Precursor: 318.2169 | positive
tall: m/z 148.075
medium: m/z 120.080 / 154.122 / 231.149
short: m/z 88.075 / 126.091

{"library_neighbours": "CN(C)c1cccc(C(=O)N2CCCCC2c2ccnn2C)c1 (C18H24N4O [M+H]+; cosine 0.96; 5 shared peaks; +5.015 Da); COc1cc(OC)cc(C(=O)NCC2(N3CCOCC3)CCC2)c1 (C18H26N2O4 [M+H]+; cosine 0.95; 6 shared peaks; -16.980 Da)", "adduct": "[M+H]+", "formula": "C18H27N3O2", "fragments": "231.149 C14H19N2O+, 148.075 C9H10NO+, 120.080 C8H10N+", "smiles": "CN(C)c1cccc(C(=O)NCC2(N3CCOCC3)CCC2)c1", "instrument": "Orbitrap ID-X", "collision_energy": "NCE 45"}
